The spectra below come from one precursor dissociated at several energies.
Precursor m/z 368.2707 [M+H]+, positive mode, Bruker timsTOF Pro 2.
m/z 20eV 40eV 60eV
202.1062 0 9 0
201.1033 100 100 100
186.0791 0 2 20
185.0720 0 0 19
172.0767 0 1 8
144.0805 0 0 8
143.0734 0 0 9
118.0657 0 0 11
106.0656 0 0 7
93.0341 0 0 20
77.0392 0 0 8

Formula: C23H33N3O
Smiles: Cc1c(CNC2CCC3(CCCCC3)CC2)c(=O)n(-c2ccccc2)n1C
